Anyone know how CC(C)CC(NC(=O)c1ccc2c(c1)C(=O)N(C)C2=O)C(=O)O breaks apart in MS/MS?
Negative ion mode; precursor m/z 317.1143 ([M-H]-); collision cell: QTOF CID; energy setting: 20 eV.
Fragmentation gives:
160.0402 60 <C9H6NO2->
188.0591 22 <C10H8N2O2->
245.1311 3 <C14H17N2O2->
273.1248 100 <C15H17N2O3->
317.1149 6 <C16H17N2O5->
